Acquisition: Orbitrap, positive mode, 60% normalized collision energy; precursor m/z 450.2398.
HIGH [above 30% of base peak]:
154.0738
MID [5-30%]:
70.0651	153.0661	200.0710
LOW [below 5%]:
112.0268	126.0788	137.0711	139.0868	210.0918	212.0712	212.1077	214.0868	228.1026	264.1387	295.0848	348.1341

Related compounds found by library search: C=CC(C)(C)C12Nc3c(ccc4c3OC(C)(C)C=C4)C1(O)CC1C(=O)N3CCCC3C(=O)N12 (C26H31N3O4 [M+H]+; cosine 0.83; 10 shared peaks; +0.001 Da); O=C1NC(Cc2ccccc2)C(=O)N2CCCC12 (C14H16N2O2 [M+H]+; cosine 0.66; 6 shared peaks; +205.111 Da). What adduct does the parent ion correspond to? [M+H]+. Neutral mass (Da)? 449.2315. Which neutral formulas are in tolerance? C16H32FN9O3S (-1.7 ppm), C26H31N3O4 (+2.4 ppm), C24H33F2N3OS (+2.9 ppm); 56 CHNOPSFCl formulas within 5 ppm. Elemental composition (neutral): C26H31N3O4. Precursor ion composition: C26H32N3O4+. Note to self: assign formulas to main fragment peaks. 228.1026 C14H14NO2+; 212.0712 C13H10NO2+; 200.0710 C12H10NO2+; 154.0738 C7H10N2O2+; 153.0661 C7H9N2O2+; 112.0268 C4H4N2O2+; 70.0651 C4H8N+. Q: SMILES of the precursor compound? C=CC(C)(C)C1(CC2NC(=O)C3CCCN3C2=O)C(=O)Nc2cc3c(cc21)C=CC(C)(C)O3. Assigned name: Asperversiamide H. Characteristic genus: Aspergillus.
